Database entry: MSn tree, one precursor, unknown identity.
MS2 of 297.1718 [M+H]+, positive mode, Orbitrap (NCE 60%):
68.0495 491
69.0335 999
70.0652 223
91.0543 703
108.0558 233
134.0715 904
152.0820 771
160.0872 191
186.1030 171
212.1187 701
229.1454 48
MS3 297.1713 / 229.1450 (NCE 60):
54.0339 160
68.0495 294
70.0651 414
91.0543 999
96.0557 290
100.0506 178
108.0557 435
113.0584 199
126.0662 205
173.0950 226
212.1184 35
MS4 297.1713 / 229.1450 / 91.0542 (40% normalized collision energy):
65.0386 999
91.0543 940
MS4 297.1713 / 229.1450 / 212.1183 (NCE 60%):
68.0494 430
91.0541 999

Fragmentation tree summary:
C17H21N4O+, minus C4H4O gives C13H17N4+, minus C6H10N4 gives C7H7+
C17H21N4O+, minus C4H4O gives C13H17N4+, minus H3N gives C13H14N3+
1. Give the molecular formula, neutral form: C17H20N4O
2. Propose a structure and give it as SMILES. O=C(NC1CCc2nnc(Cc3ccccc3)n2C1)C1CC1
